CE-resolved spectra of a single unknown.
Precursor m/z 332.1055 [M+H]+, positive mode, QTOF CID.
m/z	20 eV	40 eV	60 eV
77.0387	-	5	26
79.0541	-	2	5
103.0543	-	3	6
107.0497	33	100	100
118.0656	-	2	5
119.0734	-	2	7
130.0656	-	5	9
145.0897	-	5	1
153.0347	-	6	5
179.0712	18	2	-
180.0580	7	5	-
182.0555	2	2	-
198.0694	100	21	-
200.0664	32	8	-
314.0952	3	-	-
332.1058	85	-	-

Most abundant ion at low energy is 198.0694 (C10H13ClNO+); at high energy it is 107.0497 (C7H7O+).
{"fragments": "198.0694 C10H13ClNO+, 179.0712 C10H11O3+, 107.0497 C7H7O+, 77.0387 C6H5+", "formula": "C18H18ClNO3", "name": "1-[2-(4-chlorophenyl)morpholin-4-yl]-2-(4-hydroxyphenyl)ethan-1-one", "smiles": "O=C(Cc1ccc(O)cc1)N1CCOC(c2ccc(Cl)cc2)C1"}
